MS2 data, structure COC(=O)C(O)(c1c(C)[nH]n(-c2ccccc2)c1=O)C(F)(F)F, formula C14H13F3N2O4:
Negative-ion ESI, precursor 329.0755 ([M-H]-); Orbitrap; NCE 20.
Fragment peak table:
major (30-100%): 269.053 297.048 329.074
moderate (5-30%): 259.071
minor (0-5%): 68.995 173.071 253.059
